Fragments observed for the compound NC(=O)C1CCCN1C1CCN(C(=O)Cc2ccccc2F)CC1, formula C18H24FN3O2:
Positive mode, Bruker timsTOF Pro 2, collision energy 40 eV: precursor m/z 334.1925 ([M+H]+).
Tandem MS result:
70.0665 43 C4H8N+, 84.0820 486 C5H10N+, 109.0459 212 C7H6F+, 110.0973 1000 C7H12N+, 115.0875 22 C5H11N2O+, 166.0670 26 C9H9FNO+, 166.0846 87, 220.1140 174 C13H15FNO+, 289.1719 42 C17H22FN2O+
Collision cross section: 176.1
